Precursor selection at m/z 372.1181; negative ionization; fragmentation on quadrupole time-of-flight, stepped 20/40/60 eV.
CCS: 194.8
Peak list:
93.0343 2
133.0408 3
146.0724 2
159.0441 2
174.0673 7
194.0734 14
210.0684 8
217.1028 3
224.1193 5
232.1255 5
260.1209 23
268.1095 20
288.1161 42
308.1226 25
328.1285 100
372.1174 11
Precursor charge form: [M-H]-
Annotated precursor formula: C16H17F3N3O4-
Assign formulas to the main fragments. 328.1285 C15H17F3N3O2-, 268.1095 C15H14N3O2-, 194.0734 C9H9FN3O-
Assign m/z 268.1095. C15H14N3O2-
Which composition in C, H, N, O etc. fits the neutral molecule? C16H18F3N3O4
Calculate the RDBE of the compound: 8
Name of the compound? 2-ethyl-5-{[2,2,2-trifluoro-1-(1,3,5-trimethyl-1H-pyrazol-4-yl)ethyl]carbamoyl}furan-3-carboxylic acid
Proposed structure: CCc1oc(C(=O)NC(c2c(C)nn(C)c2C)C(F)(F)F)cc1C(=O)O
